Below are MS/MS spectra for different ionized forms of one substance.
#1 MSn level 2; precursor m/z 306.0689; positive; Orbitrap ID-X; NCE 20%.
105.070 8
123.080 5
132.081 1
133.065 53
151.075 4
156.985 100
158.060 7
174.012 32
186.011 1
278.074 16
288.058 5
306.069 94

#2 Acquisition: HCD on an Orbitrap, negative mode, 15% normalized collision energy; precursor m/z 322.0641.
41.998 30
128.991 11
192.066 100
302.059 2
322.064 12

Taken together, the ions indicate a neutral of 323.0722 from 306.0689 as [M+H-H2O]+; 323.0714 from 322.0641 as [M-H]-.
1. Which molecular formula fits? C16H15ClFNO3
2. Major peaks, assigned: from the [M+H-H2O]+ precursor, 278.074 C15H14ClFNO+; 174.012 C7H6ClFNO+; 156.985 C7H3ClFO+; 133.065 C9H9O+; 105.070 C8H9+
3. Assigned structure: O=C(NCC1(O)CCCc2occc21)c1c(F)cccc1Cl
